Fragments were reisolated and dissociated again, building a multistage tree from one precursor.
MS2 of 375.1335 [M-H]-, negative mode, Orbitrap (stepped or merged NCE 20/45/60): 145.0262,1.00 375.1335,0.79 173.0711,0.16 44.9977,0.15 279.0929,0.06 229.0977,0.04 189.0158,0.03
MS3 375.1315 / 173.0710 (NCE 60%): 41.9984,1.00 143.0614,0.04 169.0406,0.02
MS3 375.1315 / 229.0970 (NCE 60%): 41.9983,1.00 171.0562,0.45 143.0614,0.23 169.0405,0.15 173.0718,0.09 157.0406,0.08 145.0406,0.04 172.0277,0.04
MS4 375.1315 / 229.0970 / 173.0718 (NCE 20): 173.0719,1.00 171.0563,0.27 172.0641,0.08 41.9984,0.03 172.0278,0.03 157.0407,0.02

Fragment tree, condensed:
C20H18F3N2O2-, minus C10H9F3O gives C10H9N2O-
C20H18F3N2O2-, minus C7H5F3 gives C13H13N2O2-, minus C3H4O gives C10H9N2O-
{"formula": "C20H19F3N2O2", "name": "N-(1-propanoyl-1,2,3,4-tetrahydroquinolin-7-yl)-2-(trifluoromethyl)benzamide", "smiles": "CCC(=O)N1CCCc2ccc(NC(=O)c3ccccc3C(F)(F)F)cc21"}
